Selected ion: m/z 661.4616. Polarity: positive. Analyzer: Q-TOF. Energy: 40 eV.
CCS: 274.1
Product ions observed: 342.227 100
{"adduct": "[2M+Na]+", "formula": "C17H29N5O"}
